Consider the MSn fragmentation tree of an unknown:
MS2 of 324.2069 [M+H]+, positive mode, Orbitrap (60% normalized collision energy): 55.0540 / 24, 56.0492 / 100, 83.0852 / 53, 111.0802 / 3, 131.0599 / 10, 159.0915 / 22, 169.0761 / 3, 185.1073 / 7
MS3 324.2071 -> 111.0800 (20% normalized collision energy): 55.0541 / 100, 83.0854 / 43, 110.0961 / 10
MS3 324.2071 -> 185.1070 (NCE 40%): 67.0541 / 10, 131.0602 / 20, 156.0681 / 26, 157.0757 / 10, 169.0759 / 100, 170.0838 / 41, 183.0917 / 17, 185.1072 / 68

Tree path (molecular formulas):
C20H26N3O+ -(C13H15N3)-> C7H11O+
C20H26N3O+ -(C8H13NO)-> C12H13N2+
- Formula: C20H25N3O
- Connectivity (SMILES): n1(C2CN(C(=O)CC3CCCC3)C2)c(C2CC2)nc2ccccc21
